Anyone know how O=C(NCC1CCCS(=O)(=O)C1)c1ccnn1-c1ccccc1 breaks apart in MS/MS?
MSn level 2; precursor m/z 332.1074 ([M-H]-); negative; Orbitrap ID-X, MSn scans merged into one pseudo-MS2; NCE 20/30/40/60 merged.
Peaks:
strong (>30%): 116.0504
medium (5-30%): 332.1068 [C16H18N3O3S-] 188.0380 [C7H10NO3S-] 143.0609 [C9H7N2-] 41.9982 [CNO-] 40.0191 [C2H2N-]
